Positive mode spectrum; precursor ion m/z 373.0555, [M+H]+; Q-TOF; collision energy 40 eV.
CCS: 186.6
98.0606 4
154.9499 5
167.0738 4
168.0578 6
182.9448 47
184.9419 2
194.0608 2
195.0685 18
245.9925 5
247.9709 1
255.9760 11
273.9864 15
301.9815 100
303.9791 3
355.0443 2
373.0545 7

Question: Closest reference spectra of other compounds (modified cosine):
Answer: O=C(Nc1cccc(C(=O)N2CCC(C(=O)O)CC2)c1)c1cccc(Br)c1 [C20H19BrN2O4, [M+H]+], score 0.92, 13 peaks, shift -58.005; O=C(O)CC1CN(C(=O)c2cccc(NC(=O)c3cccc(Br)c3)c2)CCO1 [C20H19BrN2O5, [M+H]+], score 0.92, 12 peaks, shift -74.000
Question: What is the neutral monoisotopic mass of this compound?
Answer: 372.0473
Question: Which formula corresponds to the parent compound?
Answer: C18H17BrN2O2
Question: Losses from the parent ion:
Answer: C4H9N (pyrrolidine) to 301.9815
Question: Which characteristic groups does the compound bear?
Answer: amide; benzene ring; pyrrolidine; aryl bromide
Question: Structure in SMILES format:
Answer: O=C(Nc1cccc(C(=O)N2CCCC2)c1)c1cccc(Br)c1
